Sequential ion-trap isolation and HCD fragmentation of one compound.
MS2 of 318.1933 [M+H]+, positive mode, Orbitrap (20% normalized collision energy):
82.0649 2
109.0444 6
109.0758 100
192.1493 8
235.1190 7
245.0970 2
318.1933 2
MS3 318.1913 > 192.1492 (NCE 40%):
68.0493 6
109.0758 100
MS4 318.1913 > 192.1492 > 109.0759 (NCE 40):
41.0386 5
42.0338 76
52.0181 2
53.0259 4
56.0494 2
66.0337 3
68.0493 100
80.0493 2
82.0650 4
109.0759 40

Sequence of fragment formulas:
C16H24N5O2+ -(C5H6N2O2)-> C11H18N3+ -(C5H9N)-> C6H9N2+
From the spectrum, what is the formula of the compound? C16H23N5O2
Canonical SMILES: COc1cnc(OC2CCN(Cc3cn(C)nc3C)CC2)nc1
